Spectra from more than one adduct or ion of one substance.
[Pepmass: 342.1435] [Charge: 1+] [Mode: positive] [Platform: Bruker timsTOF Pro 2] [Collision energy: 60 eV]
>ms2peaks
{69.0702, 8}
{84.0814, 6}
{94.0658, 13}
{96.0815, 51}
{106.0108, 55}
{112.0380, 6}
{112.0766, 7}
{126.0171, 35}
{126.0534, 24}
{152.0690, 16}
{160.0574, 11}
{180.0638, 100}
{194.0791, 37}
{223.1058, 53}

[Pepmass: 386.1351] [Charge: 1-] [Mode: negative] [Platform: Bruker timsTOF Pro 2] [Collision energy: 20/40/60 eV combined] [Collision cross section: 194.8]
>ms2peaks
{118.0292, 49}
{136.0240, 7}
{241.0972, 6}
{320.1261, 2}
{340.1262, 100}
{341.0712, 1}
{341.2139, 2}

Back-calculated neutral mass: 341.1362 from 342.1435 as [M+H]+; 341.1369 from 386.1351 as [M+HCOO]-.
Question: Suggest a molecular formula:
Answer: C16H18F3N3O2
Question: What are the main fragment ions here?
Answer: from the [M+H]+ precursor, 223.1058 C9H14F3N2O+; 194.0791 C8H11F3NO+; 180.0638 C7H9F3NO+; 106.0108 C3H2F2NO+; 96.0815 C6H10N+
Question: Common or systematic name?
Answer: 1-[(1,3-benzoxazol-2-yl)methyl]-N-(2,2,2-trifluoroethyl)piperidine-4-carboxamide
Question: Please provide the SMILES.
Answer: O=C(NCC(F)(F)F)C1CCN(Cc2nc3ccccc3o2)CC1
